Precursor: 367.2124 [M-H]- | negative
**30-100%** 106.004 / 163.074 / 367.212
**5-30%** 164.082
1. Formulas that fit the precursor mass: C20H32O6 (-0.6 ppm), C13H29FN6O5 (+3.6 ppm), C21H28N4O2 (-4.2 ppm); 21 CHNOPSFCl formulas within 5 ppm
2. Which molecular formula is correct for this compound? C21H28N4O2
3. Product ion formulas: 164.082 C8H10N3O-, 163.074 C8H9N3O-, 106.004 C4N3O-
4. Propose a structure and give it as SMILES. N#Cc1nc(C(C)(C)C)oc1NCC(c1ccc(C)cc1)N1CCOCC1
5. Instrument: Orbitrap ID-X
6. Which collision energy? NCE 20/30/60 merged
